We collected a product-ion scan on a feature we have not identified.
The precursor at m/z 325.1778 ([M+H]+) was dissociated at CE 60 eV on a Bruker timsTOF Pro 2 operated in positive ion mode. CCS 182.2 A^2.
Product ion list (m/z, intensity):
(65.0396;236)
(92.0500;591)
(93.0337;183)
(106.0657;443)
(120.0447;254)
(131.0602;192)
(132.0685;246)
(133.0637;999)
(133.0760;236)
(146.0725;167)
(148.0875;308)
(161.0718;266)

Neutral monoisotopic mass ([M+H]+): 325.1778 - 1.0073 = 324.1705 Da
Exam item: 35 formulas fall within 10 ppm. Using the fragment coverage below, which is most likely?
C14H21FN6O2 -1.5 ppm, 100%
C17H20N6O +2.0 ppm, 100%
C15H25N4O2P -3.1 ppm, 100%
C16H25ClN4O -3.6 ppm, 100%
C14H24N6OS -8.4 ppm, 100%
Fragment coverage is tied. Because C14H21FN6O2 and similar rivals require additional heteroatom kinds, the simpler C17H20N6O is chosen (+2.0 ppm; RDBE 11).
Which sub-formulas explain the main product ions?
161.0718 C9H9N2O+, loss of C8H12N4
148.0875 C8H10N3+, loss of C9H11N3O
133.0760 C8H9N2+, loss of C9H12N4O
132.0685 C8H8N2+, loss of C9H13N4O
131.0602 C8H7N2+, loss of C9H14N4O
Substructures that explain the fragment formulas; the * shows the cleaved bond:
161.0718 *C(=O)c1cnc(C)nc1C1CC1
133.0760 *c1cnc(C)nc1C1CC1
132.0685 *c1cnc(C)nc1C1CC1
131.0602 *c1cnc(C)nc1C1CC1
The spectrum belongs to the C17H20N6O compound Cc1ncc(C(=O)N2CCCC2c2ccc(N)nn2)c(C2CC2)n1.
